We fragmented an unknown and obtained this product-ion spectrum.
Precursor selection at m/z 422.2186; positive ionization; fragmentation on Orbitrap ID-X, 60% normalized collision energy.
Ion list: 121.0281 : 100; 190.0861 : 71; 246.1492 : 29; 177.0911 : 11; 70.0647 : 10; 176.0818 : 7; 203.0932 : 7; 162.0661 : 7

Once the [M+H]+ adduct is accounted for, M = 422.2186 - 1.0073 = 421.2113 Da.
At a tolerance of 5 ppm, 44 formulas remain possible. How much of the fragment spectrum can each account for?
C23H27N5O3 -0.2 ppm, 100%
C18H28ClN9O +1.9 ppm, 100%
C17H28N9O2P +2.3 ppm, 100%
Candidate C23H27N5O3 preferred (-0.2 ppm, RDBE 13); candidates such as C18H28ClN9O achieve the same coverage only with more heteroatom kinds.
Observed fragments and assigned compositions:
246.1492 C15H20NO2+, loss of C8H8N4O
203.0932 C10H11N4O+, loss of C13H17NO2
190.0861 C11H12NO2+, loss of C12H16N4O
177.0911 C11H13O2+, loss of C12H15N5O
162.0661 C8H8N3O+, loss of C15H20N2O2
121.0281 C7H5O2+, loss of C16H23N5O
70.0647 C4H8N+, loss of C19H20N4O3
Annotation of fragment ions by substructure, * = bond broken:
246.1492 *CCN(CC*)C(=O)c1ccc(OCCCC)cc1
190.0861 *N(*)C(=O)c1ccc(OCCCC)cc1
177.0911 *C(=O)c1ccc(OCCCC)cc1
162.0661 *c1nc2ccncc2n(C)c1=O
The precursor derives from 2-[4-(4-BUTOXYBENZOYL)PIPERAZIN-1-YL]-4-METHYL-3H,4H-PYRIDO[3,4-B]PYRAZIN-3-ONE (C23H27N5O3), SMILES CCCCOc1ccc(C(=O)N2CCN(c3nc4ccncc4n(C)c3=O)CC2)cc1.
